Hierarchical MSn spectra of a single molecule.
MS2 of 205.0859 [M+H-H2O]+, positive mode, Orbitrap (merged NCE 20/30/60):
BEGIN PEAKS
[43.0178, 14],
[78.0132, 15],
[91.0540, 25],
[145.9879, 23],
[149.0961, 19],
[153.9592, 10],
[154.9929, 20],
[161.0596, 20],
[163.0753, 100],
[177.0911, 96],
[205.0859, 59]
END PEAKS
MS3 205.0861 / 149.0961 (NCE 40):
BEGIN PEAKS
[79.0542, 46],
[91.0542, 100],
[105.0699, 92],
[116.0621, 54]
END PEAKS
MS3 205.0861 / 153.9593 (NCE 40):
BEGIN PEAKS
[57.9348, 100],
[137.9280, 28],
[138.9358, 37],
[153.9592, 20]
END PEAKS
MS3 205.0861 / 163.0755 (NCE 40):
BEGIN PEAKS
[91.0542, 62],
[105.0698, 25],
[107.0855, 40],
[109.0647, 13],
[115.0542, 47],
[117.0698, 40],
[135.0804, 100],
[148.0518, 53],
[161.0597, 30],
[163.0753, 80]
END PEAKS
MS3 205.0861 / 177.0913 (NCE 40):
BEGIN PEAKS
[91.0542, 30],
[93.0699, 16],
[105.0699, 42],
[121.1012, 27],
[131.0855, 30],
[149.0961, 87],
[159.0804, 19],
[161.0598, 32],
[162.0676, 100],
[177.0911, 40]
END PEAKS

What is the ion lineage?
C12H13O3+, minus C2O2 gives C10H13O+
C12H13O3+, minus C2H2O gives C10H11O2+
C12H13O3+, minus CO gives C11H13O2+
formula: C12H14O4
class: Azaphilones
smiles: CC1=CC2=C(C)C(=O)C(C)(O)C(O)C2=CO1
